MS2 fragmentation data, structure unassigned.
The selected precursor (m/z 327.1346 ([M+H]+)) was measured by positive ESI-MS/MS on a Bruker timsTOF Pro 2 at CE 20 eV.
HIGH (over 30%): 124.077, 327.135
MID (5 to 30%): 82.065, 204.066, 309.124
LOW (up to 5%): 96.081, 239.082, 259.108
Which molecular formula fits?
C18H18N2O4
Substructure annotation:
amide; benzene ring; furan
Elucidated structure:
N(C(=O)c1ccco1)c1cccc(OCc2ncc(C(C)C)o2)c1
Identify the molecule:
N-(3-{[5-(propan-2-yl)-1,3-oxazol-2-yl]methoxy}phenyl)furan-2-carboxamide
